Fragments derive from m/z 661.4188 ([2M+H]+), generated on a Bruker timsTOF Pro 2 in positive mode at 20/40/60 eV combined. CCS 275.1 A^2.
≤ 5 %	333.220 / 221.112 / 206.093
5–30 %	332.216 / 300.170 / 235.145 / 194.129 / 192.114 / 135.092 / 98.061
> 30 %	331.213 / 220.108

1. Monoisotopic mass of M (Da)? 330.2056
2. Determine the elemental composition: C18H26N4O2
3. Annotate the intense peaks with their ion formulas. 331.213 C18H27N4O2+; 300.170 C17H22N3O2+; 235.145 C13H19N2O2+; 220.108 C11H14N3O2+; 194.129 C10H16N3O+; 192.114 C10H14N3O+; 135.092 C8H11N2+; 98.061 C5H8NO+
4. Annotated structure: Cc1c(C2C(C(=O)NCC3=CCCCC3)CC(=O)N2C)cnn1C
